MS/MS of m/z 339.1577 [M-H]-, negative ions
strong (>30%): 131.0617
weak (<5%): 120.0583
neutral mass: 340.1648
formula: C17H20N6O2
fragments: 131.0617 C8H7N2-
smiles: Cc1ccc2ncc(C(=O)N(C)CC3OCCC3c3ncn[nH]3)n2c1
name: N,6-dimethyl-N-{[(2S,3S)-3-(1H-1,2,4-triazol-5-yl)oxolan-2-yl]methyl}imidazo[1,2-a]pyridine-3-carboxamide
instrument: Bruker timsTOF Pro 2
collision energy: 60 eV
ccs: 176.9
